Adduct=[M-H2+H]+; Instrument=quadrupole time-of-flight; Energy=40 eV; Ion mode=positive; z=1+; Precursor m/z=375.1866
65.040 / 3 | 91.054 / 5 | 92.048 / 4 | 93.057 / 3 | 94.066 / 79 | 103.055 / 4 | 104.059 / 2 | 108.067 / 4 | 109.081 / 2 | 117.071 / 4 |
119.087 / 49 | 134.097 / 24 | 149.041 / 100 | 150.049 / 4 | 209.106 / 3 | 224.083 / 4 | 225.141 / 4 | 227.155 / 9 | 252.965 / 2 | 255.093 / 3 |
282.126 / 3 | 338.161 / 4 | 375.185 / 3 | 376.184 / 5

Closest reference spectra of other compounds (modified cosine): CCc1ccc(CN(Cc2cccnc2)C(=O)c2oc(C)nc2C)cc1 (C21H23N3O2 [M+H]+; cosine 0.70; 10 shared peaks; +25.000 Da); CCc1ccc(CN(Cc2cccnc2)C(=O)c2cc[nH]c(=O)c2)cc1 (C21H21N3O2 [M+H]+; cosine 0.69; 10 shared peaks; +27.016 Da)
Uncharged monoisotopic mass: 376.1951
Elemental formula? C24H25FN2O
Precursor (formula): C24H24FN2O+
Assign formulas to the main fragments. 149.041 C9H6FO+, 134.097 C9H12N+, 91.054 C7H7+
SMILES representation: c1ccc(F)c(CCC(=O)N(Cc2ccc(CC)cc2)Cc2cccnc2)c1
